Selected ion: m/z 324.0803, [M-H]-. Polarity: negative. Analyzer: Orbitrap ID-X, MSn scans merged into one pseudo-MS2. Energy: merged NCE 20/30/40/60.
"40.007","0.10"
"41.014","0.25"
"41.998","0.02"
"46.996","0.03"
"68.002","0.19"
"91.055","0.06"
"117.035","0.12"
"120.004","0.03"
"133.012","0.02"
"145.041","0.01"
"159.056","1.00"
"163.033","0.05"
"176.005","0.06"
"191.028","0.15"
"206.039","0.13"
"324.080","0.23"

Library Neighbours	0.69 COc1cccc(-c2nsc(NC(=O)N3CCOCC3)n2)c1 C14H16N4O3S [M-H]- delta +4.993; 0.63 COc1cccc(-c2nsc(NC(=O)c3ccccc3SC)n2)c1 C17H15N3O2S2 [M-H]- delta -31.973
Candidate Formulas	C11H18Cl2FN5O (+1.0 ppm), C17H15N3O2S (-2.8 ppm), C8H17FN7O2PS (-3.2 ppm), C10H20N3O5PS (+4.5 ppm), C14H17Cl2N5 (+4.5 ppm); 36 CHNOPSFCl formulas within 5 ppm
Formula	C17H15N3O2S
Groups	amide; thioether; benzene ring
Smiles	CSc1ccccc1-c1nnc(NC(=O)Cc2ccccc2)o1
